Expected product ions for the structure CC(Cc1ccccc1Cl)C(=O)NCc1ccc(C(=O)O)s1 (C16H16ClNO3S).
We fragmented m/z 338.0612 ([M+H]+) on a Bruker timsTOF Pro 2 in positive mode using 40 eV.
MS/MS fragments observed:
         m/z       Int. %
-------------------------
      85.011            2
      97.010            9
     113.006           26
     125.015           56
     141.001          100
     153.046            7
